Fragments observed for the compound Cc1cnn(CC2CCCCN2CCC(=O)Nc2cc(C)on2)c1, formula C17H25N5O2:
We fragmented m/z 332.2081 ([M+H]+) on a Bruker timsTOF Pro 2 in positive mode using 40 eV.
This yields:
BEGIN PEAKS
82.0653[13]
98.0966[8]
99.0555[6]
110.0965[100]
111.0549[3]
153.0660[14]
192.1498[12]
END PEAKS
Collision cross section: 178.4
